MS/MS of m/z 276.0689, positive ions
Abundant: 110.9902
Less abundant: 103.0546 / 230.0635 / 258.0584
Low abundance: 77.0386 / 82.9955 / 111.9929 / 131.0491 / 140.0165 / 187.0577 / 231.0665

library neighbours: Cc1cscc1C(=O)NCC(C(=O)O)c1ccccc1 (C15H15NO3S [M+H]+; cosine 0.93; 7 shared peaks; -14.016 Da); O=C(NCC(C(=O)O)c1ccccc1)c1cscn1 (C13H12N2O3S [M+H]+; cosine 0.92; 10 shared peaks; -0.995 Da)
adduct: [M+H]+
candidate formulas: C14H13NO3S (0.0 ppm), C8H12F3NO6 (-0.2 ppm), C8H16Cl2FN3O2 (+4.6 ppm), C6H12ClF2N5O3 (+7.1 ppm), C10H13NO8 (-9.1 ppm); 36 CHNOPSFCl formulas within 10 ppm
formula: C14H13NO3S
smiles: O=C(NCC(C(=O)O)c1ccccc1)c1cccs1
instrument: Bruker timsTOF Pro 2
collision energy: stepped 20/40/60 eV
ccs: 230.3
